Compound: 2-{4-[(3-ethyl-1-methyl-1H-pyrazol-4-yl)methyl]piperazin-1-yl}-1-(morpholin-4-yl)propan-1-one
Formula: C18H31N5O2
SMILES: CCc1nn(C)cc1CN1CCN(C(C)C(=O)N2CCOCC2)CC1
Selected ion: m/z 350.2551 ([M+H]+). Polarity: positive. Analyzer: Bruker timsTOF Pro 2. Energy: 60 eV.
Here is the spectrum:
    (67.0419, 4)
    (68.0493, 3)
    (80.0495, 3)
    (81.0569, 3)
    (82.0651, 8)
    (95.0607, 14)
    (97.0762, 2)
    (108.0683, 4)
    (111.0923, 2)
    (123.0922, 100)
    (134.0600, 2)
